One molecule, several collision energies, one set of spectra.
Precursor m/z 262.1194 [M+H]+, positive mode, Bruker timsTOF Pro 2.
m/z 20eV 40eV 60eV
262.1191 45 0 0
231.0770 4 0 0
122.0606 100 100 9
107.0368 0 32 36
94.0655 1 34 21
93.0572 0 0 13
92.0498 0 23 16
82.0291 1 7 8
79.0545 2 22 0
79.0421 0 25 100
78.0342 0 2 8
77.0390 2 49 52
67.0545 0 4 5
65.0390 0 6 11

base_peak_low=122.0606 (C7H8NO+); base_peak_high=79.0421 (C5H5N+)
1. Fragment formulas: 122.0606 C7H8NO+; 107.0368 C6H5NO+; 94.0655 C6H8N+; 93.0572 C6H7N+; 92.0498 C6H6N+; 79.0421 C5H5N+; 77.0390 C6H5+
2. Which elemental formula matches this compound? C13H15N3O3
3. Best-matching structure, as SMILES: COc1cccc(CN(C)C(=O)c2cc(C)no2)n1
